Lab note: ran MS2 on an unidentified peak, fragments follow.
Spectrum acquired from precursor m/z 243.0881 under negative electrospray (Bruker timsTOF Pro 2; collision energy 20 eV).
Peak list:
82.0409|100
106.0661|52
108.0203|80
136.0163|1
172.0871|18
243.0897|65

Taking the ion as [M-H]-, the neutral mass is 243.0881 + 1.0073 = 244.0954 Da.
10 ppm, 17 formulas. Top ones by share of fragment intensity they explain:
C12H12N4O2 -2.7 ppm, 100%
C9H13FN4O3 -7.3 ppm, 100%
C10H11F3N4 +7.4 ppm, 100%
C10H17N2O3P -9.4 ppm, 100%
Explained-intensity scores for C12H12N4O2 and C10H11F3N4 are indistinguishable; the molecular formula is C12H12N4O2 (-2.7 ppm, RDBE 9).
How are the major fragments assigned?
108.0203 C4H2N3O-, loss of C8H9NO
106.0661 C7H8N-, loss of C5H3N3O2
82.0409 C3H4N3-, loss of C9H7NO2
Bond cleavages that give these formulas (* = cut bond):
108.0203 *C(=O)Nc1cc[nH]n1
106.0661 *Nc1cccc(C)c1
82.0409 *Nc1cc[nH]n1
So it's Cc1cccc(NC(=O)C(=O)Nc2cc[nH]n2)c1, which fits C12H12N4O2.
